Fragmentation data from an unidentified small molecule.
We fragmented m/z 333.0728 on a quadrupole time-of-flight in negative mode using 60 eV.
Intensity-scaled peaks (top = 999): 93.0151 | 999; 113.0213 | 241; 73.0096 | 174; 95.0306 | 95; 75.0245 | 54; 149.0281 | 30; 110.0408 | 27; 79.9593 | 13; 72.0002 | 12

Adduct [M-H]- -> M = 333.0728 + 1.0073 = 334.0801 Da
99 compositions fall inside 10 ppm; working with C13H16F2N2O4S (+0.6 ppm; RDBE 6).
Formulas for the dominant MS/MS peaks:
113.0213 C6H3F2-, loss of C7H12N2O4S
95.0306 C6H4F-, loss of C7H11FN2O4S
93.0151 C6H2F-, loss of C7H13FN2O4S
75.0245 C6H3-, loss of C7H12F2N2O4S
Here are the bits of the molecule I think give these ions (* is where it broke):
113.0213 *c1c(F)cccc1F
With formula C13H16F2N2O4S, the structure that explains the spectrum is N(CC(=O)N1CCC(O)CC1)S(=O)(=O)c1c(F)cccc1F.
